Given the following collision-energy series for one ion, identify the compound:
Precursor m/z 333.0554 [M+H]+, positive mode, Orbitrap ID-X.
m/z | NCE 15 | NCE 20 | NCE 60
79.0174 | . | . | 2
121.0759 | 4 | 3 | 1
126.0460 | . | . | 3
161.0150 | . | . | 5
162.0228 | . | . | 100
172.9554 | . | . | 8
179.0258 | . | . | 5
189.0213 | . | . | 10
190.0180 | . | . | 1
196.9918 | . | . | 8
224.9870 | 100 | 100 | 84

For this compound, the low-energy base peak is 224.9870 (C11H7Cl2O+) and the high-energy base peak is 162.0228 (C10H7Cl+).
Fragments: 224.9870 C11H7Cl2O+, 162.0228 C10H7Cl+
Formula: C17H14Cl2N2O
Smiles: Clc1cc(Cl)cc(-c2ccc(CNCc3ccccn3)o2)c1
Name: 1-[5-(3,5-dichlorophenyl)furan-2-yl]-N-(pyridin-2-ylmethyl)methanamine
